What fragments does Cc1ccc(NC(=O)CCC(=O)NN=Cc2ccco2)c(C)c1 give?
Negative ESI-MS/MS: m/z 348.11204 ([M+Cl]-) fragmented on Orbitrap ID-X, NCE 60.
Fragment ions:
+++ [30-100%] at m/z 81.04524 156.08098 174.09145 202.08637.
++ [5-30%] at m/z 41.99806 98.02424 109.04002 120.08113.
